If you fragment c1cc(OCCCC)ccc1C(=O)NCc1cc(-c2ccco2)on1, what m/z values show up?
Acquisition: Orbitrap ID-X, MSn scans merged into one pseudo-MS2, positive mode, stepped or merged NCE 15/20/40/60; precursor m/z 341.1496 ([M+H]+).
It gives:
pic 57.0698 intensité 44 <C4H9+>,
pic 65.0385 intensité 467 <C5H5+>,
pic 93.0334 intensité 34 <C6H5O+>,
pic 111.0440 intensité 115,
pic 121.0283 intensité 1000 <C7H5O2+>,
pic 121.0393 intensité 163,
pic 177.0910 intensité 537 <C11H13O2+>,
pic 341.1475 intensité 26
